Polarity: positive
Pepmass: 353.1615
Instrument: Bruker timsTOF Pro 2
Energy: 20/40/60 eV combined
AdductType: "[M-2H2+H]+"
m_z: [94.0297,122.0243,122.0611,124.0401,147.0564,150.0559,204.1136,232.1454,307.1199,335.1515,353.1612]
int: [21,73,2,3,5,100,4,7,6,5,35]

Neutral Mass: 356.1848
Precursor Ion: C19H21N4O3+
Fragments: 307.1199 C17H15N4O2+; 232.1454 C13H18N3O+; 204.1136 C11H14N3O+; 150.0559 C8H8NO2+; 147.0564 C8H7N2O+; 124.0401 C6H6NO2+; 122.0243 C6H4NO2+; 94.0297 C5H4NO+
Formula: C19H24N4O3
Rdbe: 10
Groups: amide; lactam; furan; pyrazole
Smiles: CCc1occc1C(=O)NC1CCC(=O)N(C2CC2)C1c1ccnn1C
